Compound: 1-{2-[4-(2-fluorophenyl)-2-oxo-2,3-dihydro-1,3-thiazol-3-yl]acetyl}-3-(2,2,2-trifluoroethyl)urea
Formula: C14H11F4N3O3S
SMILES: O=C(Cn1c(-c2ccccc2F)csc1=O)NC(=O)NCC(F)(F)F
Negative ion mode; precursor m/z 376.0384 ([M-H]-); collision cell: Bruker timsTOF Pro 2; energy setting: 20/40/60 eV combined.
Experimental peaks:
Small: 187.033 [C10H7N2S-],207.040 [C10H8FN2S-] | Medium: 231.023 [C11H7N2O2S-],160.023 [C9H6NS-],208.024 [C10H7FNOS-],133.012,376.038 [C14H10F4N3O3S-],203.028 | Large: 251.030 [C11H8FN2O2S-]
CCS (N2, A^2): 174.8
